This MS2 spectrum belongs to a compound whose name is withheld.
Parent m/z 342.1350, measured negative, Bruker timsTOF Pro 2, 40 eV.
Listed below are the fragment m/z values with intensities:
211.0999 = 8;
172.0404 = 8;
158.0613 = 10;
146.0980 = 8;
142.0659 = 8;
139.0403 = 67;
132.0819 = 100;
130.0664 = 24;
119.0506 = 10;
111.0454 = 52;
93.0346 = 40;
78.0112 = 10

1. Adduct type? [M-H]-
2. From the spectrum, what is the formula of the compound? C19H21NO5
3. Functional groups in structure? carboxylic acid; amide; benzene ring; morpholine; furan
4. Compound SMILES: O1CC(c2ccccc2)N(C(=O)c2cc(C(=O)O)c(CC)o2)CC1C
